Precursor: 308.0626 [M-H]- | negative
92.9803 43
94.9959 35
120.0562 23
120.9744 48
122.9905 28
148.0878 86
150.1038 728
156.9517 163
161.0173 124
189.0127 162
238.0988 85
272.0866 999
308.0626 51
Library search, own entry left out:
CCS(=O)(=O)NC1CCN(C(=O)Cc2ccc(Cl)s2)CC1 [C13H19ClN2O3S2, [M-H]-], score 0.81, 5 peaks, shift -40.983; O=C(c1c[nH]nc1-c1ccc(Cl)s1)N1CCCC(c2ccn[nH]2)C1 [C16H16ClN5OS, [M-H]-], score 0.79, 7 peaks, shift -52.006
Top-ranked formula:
C14H16ClN3OS
Canonical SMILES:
O=C(Cc1ccc(Cl)s1)N1CCCCC1c1ncc[nH]1
MS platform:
Bruker timsTOF Pro 2
Energy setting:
stepped 20/40/60 eV
CCS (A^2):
171.7
